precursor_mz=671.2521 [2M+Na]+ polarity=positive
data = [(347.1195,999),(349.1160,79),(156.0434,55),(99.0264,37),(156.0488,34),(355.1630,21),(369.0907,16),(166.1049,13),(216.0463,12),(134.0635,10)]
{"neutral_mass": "324.1308", "formula": "C16H21FN2O2S", "fragments": "99.0264 C5H7S+", "groups": "alcohol, urea, thioether, benzene ring, aryl fluoride", "smiles": "O=C(NCC1(O)CCSC1)NCC1(c2ccccc2F)CC1", "instrument": "Bruker timsTOF Pro 2", "collision_energy": "60 eV", "ccs": "247.3"}
